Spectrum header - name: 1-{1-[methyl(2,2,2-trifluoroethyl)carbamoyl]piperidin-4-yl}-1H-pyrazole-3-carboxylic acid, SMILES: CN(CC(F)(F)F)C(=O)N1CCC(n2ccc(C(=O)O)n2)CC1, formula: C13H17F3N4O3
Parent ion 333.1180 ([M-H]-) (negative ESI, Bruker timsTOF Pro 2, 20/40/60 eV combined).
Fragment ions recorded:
269.122 <100%> [C12H15F2N4O-],
229.108 <73%> [C12H13N4O-],
333.117 <67%> [C13H16F3N4O3-],
249.117 <28%>,
214.087 <9%>,
251.013 <3%>,
176.062 <3%>
Collision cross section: 184.8
